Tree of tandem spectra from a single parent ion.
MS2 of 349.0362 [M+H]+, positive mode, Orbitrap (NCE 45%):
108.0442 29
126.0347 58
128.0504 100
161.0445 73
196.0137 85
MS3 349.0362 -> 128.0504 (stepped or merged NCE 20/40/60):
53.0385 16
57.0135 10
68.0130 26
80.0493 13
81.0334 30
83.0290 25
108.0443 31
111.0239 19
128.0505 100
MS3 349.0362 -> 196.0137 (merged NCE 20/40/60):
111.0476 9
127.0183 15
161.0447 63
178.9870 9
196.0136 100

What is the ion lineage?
C14H10ClF4N2O2+ -(C8H3ClF3NO)-> C6H7FNO+
C14H10ClF4N2O2+ -(C7H4FNO2)-> C7H6ClF3N+
What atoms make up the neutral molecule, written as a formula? C14H9ClF4N2O2
2D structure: O=C(Nc1ccc(Cl)c(C(F)(F)F)c1)Nc1ccc(O)cc1F
Title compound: 1-(4-chloro-3-(trifluoromethyl)phenyl)-3-(2-fluoro-4-hydroxyphenyl)urea
